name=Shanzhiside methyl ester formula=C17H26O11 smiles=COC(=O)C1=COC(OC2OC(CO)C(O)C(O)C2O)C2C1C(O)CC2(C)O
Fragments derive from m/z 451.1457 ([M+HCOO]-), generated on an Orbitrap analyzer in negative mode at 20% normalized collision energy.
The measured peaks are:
[243.086, 100%] C11H15O6-; [44.998, 37%] CHO2-; [405.138, 19%] C17H25O11-; [451.143, 6%]; [179.035, 5%] C9H7O4-; [101.024, 3%] C4H5O3-
